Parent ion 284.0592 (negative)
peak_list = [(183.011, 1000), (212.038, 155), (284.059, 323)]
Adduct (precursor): [M-H]-. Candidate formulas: C14H12N3O2P (-0.8 ppm), C12H15NO5S (-2.2 ppm), C7H14Cl2FN7 (-2.5 ppm), C10H12ClF4N3 (+3.1 ppm), C16H7N5O (+5.0 ppm); 15 CHNOPSFCl formulas within 5 ppm. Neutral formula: C12H15NO5S. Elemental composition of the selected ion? C12H14NO5S-. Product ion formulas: 212.038 C9H10NO3S-, 183.011 C8H7O3S-. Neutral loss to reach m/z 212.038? C3H4O2. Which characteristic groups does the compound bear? carboxylic acid, sulfonamide, benzene ring. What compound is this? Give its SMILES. CC(C(=O)O)N(C)S(=O)(=O)c1ccc2c(c1)CCO2. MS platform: Orbitrap ID-X. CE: 20% (normalized).
